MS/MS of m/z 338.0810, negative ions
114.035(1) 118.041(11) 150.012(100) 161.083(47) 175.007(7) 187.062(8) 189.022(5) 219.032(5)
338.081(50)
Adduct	[M-H]-
Candidate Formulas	C17H14ClN5O (-1.2 ppm), C13H23FNO2PS2 (-2.7 ppm), C19H14FNO4 (-7.1 ppm); 83 CHNOPSFCl formulas within 10 ppm
Formula	C17H14ClN5O
Smiles	C(=O)(NCCNc1ncccc1C#N)c1c[nH]c2cc(Cl)ccc12
Instrument	Bruker timsTOF Pro 2
Collision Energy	20/40/60 eV combined
Ccs	185.0
